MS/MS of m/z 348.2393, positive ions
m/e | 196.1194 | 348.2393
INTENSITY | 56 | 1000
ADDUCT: [M+H]+
CANDIDATE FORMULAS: C18H29N5O2 (-0.3 ppm), C13H30ClN9 (+2.2 ppm), C17H33NO6 (+3.6 ppm); 6 CHNOPSFCl formulas within 5 ppm
FORMULA: C18H29N5O2
FRAGMENTS: 196.1194 C8H14N5O+
RDBE: 7
SMILES: CN(Cc1nnc2n1CCN(C)C2=O)C(=O)CC1CCC(C)(C)CC1
INSTRUMENT: Orbitrap ID-X
COLLISION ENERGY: NCE 20%
